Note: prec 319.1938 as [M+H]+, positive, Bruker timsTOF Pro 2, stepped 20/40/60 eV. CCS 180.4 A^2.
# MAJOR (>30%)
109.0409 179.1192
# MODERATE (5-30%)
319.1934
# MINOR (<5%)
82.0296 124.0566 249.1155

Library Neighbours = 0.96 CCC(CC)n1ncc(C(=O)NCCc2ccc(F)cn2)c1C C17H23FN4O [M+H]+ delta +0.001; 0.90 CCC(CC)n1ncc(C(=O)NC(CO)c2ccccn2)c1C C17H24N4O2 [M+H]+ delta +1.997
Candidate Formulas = C17H23FN4O (+2.9 ppm), C17H26N4S (-4.1 ppm), C16H27FO5 (+7.1 ppm), C12H26N6O2S (+8.6 ppm); 18 CHNOPSFCl formulas within 10 ppm
Formula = C17H23FN4O
Smiles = CCC(CC)n1ncc(C(=O)NC(C)c2ccc(F)cn2)c1C
Name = N-[(1S)-1-(5-fluoropyridin-2-yl)ethyl]-5-methyl-1-(pentan-3-yl)-1H-pyrazole-4-carboxamide
